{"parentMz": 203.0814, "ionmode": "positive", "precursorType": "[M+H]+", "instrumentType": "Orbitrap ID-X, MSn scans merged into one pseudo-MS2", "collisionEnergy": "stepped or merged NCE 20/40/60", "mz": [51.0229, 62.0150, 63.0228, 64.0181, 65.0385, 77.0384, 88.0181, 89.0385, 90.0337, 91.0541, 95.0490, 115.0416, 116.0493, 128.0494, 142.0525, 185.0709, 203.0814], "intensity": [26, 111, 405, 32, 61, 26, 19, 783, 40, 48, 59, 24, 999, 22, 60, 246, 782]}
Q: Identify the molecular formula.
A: C11H10N2O2
Q: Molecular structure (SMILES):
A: Cn1nc(C(=O)O)cc1-c1ccccc1
